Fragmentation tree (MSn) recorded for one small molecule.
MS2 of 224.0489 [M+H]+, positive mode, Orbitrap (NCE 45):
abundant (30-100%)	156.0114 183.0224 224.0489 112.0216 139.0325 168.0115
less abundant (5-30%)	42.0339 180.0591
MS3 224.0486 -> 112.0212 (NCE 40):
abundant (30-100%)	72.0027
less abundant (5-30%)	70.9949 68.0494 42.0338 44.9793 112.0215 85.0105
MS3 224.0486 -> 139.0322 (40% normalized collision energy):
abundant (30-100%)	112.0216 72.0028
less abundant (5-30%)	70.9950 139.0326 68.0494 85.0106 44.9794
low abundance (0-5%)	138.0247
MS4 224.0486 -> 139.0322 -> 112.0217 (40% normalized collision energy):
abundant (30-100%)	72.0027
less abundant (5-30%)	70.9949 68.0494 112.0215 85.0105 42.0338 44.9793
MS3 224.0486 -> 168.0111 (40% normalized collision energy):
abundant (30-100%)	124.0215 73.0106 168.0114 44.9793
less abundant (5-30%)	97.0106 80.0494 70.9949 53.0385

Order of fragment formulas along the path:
C9H10N3O2S+ -(C2H4N2)-> C7H6NO2S+
Q: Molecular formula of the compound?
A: C9H9N3O2S
Q: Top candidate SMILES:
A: Cc1nc(-c2cnn(C)c2)sc1C(=O)O
